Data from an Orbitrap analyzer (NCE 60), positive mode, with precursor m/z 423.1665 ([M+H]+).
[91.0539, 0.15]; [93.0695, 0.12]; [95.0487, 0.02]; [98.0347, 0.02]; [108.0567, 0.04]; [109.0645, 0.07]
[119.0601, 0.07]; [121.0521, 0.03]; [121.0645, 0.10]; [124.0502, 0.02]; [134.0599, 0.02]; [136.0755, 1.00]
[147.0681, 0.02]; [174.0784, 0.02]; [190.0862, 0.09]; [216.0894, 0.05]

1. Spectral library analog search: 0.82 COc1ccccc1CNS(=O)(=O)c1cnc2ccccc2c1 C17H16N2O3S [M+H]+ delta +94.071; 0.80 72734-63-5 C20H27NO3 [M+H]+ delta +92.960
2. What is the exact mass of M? 422.1590
3. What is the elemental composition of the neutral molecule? C22H22N4O5
4. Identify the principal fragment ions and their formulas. 216.0894 C12H12N2O2+; 190.0862 C11H12NO2+; 136.0755 C8H10NO+; 121.0645 C8H9O+; 109.0645 C7H9O+; 93.0695 C7H9+; 91.0539 C7H7+
5. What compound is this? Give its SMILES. c1cc(C)ccc1OCC(=O)Nc1nnc(C2CC(=O)N(c3ccc(OC)cc3)C2)o1
6. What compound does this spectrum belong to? N-{5-[1-(4-methoxyphenyl)-5-oxopyrrolidin-3-yl]-1,3,4-oxadiazol-2-yl}-2-(4-methylphenoxy)acetamide
